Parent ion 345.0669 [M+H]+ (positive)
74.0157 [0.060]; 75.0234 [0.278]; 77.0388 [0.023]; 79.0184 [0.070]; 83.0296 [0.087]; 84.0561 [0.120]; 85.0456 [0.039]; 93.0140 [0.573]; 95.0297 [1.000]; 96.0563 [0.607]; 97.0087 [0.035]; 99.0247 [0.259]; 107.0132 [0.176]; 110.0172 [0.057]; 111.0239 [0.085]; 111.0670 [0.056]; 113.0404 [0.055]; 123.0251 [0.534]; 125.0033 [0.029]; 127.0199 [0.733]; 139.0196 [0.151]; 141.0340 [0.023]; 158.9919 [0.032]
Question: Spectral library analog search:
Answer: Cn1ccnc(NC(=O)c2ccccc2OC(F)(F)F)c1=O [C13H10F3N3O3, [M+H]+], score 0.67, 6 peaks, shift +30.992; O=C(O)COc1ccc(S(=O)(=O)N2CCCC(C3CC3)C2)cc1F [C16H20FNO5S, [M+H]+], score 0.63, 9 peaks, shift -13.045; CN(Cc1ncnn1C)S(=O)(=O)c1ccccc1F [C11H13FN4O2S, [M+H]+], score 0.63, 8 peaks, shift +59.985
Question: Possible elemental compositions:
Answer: C12H13FN4O5S (+1.6 ppm), C21H13O3P (-1.8 ppm), C15H10ClFN6O (+2.2 ppm), C12H16N4O4S2 (-4.9 ppm), C12H16ClF3N2O2S (+6.7 ppm); 121 CHNOPSFCl formulas within 10 ppm
Question: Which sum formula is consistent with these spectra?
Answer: C12H13FN4O5S
Question: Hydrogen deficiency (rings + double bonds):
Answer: 8
Question: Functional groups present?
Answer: carboxylic acid; sulfonamide; benzene ring; aryl fluoride
Question: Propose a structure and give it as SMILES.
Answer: c1c(S(=O)(=O)NCc2ncnn2C)ccc(OCC(=O)O)c1F
Question: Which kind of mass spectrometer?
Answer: Bruker timsTOF Pro 2
Question: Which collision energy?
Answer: 60 eV
Question: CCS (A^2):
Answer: 177.2
